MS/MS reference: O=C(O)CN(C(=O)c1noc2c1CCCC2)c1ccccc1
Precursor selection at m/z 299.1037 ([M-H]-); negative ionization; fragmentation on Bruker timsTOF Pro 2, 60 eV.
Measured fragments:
<peaks>
(66.036 198)
(92.050 60)
(94.030 102)
(120.045 201)
(122.061 1000)
</peaks>
